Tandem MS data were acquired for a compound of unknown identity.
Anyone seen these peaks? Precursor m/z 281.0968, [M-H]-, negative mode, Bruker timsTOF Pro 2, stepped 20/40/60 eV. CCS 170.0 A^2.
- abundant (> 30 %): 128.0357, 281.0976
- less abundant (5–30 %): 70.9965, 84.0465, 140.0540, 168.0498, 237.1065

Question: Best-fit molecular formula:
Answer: C13H18N2O3S
Question: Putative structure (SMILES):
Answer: CC(C)c1nc(CCNC(=O)C2CC2C(=O)O)cs1
